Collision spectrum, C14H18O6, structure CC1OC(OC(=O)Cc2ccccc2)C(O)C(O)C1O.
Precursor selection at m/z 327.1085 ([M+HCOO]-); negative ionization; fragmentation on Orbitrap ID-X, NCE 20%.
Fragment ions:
strong (>30%): 44.9978 [CHO2-]
medium (5-30%): 91.0550 [C7H7-] 135.0449 [C8H7O2-]
